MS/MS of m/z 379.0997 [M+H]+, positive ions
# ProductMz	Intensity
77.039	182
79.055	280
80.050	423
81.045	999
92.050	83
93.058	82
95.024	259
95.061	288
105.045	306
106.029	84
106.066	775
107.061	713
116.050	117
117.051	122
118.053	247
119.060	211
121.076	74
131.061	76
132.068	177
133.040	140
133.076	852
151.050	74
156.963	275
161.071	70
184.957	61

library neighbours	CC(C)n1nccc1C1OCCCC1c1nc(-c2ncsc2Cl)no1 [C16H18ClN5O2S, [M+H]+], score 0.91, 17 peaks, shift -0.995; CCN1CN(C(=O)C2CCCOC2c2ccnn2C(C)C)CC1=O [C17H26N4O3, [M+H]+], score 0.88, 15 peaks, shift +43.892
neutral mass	378.0917
formula	C17H19ClN4O2S
smiles	CC(C)n1nccc1C1OCCCC1c1nc(-c2ccsc2Cl)no1
name	3-(2-chlorothiophen-3-yl)-5-[(2R,3R)-2-[1-(propan-2-yl)-1H-pyrazol-5-yl]oxan-3-yl]-1,2,4-oxadiazole
instrument	Bruker timsTOF Pro 2
collision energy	60 eV
ccs	184.8
